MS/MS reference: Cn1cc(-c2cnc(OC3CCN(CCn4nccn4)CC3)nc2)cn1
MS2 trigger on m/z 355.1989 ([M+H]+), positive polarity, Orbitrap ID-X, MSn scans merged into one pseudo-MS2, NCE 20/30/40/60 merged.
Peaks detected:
BIG PEAKS (over 30%): 179.129; 110.096 | MID-SIZE PEAKS (5 to 30%): 55.054; 56.049; 355.198; 125.082; 81.070; 82.065; 217.101 | SMALL PEAKS (up to 5%): 54.034; 123.092; 177.077; 68.037; 68.049; 79.054; 96.055
